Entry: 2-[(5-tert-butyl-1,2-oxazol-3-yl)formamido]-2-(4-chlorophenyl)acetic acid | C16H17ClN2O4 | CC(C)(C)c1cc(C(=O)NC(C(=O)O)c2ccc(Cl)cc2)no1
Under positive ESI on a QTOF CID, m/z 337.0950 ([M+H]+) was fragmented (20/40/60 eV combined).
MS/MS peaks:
strong (>30%): 77.039 113.016 141.011 152.071 169.005 291.090
weak (<5%): 134.037 170.082
CCS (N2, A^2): 184.4
